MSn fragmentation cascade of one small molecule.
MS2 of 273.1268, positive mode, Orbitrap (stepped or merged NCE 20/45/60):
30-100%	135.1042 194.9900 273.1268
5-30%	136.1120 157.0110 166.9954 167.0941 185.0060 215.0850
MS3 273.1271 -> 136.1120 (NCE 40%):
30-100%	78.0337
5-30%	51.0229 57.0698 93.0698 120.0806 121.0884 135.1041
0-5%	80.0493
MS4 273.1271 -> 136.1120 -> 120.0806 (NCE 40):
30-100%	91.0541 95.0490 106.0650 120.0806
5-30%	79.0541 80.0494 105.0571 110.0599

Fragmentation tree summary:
C12H21N2O3S+ -(C3H7NO3S)-> C9H14N+ -(CH4)-> C8H10N+
Q: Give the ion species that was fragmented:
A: [M+H]+
Q: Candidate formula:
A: C12H20N2O3S
Q: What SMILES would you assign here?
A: CC(O)CNS(=O)(=O)c1ccc(C(C)(C)C)nc1
